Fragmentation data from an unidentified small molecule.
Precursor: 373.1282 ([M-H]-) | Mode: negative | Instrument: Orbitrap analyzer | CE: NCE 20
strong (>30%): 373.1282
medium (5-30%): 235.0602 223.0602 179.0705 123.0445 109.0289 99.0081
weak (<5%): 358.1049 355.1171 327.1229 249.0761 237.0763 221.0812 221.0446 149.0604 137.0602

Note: [M-H]- assumed; M = 373.1282 + 1.0073 = 374.1355 Da.
Formula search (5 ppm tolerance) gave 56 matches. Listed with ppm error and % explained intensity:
C14H23N4O6P -0.1 ppm, 100%
C15H23ClN4O5 -0.6 ppm, 100%
C18H24F2O4S -2.3 ppm, 100%
C20H22O7 -2.9 ppm, 100%
Parsimony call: C20H22O7 (-2.9 ppm, RDBE 10) beats C14H23N4O6P, which covers the fragments equally but needs more heteroatom kinds.
Proposed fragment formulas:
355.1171 C20H19O6-, loss of water (H2O)
327.1229 C19H19O5-, loss of formic acid (or H2O + CO) (CH2O2)
235.0602 C12H11O5-, loss of C8H10O2
223.0602 C11H11O5-, loss of C9H10O2
221.0446 C11H9O5-, loss of C9H12O2
179.0705 C10H11O3-, loss of C10H10O4
123.0445 C7H7O2-, loss of C13H14O5
109.0289 C6H5O2-, loss of C14H16O5
99.0081 C4H3O3-, loss of C16H18O4
Substructures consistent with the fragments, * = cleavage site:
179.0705 *OCC(*)Cc1ccc(O)c(OC)c1
99.0081 *C1COC(=O)C1(*)O
Formula C20H22O7 - structure COc1cc(CC2COC(=O)C2(O)Cc2ccc(O)c(OC)c2)ccc1O.
NP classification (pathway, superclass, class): Shikimates and Phenylpropanoids / Lignans / Dibenzylbutyrolactone lignans
Literature-reported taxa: Wikstroemia indica, Trachelospermum axillare, Bupleurum salicifolium, Trachelospermum asiaticum and 14 more
